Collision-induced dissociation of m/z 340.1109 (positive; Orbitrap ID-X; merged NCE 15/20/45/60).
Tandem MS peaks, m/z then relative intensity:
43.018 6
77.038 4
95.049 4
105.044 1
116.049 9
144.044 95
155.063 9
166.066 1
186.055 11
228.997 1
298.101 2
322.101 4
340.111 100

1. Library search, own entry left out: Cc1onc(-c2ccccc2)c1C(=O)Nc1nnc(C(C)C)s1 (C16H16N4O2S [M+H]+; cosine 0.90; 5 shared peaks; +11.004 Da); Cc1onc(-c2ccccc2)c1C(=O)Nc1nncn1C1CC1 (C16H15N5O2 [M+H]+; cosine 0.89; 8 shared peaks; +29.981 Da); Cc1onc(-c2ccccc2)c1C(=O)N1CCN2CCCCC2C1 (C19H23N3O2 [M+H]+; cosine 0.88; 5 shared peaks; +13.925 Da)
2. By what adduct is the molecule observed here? [M+H]+
3. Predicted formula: C18H17N3O2S
4. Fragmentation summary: 322.101 C18H16N3OS+, 186.055 C11H8NO2+, 155.063 C7H11N2S+, 144.044 C9H6NO+, 116.049 C8H6N+, 77.038 C6H5+
5. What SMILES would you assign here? Cc1onc(-c2ccccc2)c1C(=O)Nc1nc2c(s1)CCCC2
